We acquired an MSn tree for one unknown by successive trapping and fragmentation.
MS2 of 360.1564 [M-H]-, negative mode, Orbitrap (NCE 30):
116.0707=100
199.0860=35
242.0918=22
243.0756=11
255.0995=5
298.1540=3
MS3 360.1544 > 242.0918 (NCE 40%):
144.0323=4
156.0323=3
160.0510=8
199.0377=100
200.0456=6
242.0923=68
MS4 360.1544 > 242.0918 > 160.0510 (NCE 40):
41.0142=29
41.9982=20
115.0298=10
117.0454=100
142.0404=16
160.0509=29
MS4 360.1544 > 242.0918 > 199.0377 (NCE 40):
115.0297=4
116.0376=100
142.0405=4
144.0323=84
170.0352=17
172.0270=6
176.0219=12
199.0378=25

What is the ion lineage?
C18H22N3O5- -(C5H10O3)-> C13H12N3O2- -(C3H7)-> C10H5N3O2-
1. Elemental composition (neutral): C18H23N3O5
2. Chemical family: Organic acids and derivatives > Carboxylic acids and derivatives
3. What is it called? (S)-2-((S)-2-(2,4-dioxo-1,2-dihydroquinazolin-3(4H)-yl)-3-methylbutanamido)-3-methylbutanoic acid
4. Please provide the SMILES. CC(C)C(NC(=O)C(C(C)C)n1c(=O)[nH]c2ccccc2c1=O)C(=O)O
